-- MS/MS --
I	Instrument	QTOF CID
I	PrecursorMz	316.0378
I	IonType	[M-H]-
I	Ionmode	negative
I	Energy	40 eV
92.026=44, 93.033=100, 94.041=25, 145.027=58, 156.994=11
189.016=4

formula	C12H10F3N3O2S
smiles	O=S(=O)(Cc1cccc(C(F)(F)F)c1)Nc1cnccn1
name	N-(pyrazin-2-yl)-1-[3-(trifluoromethyl)phenyl]methanesulfonamide
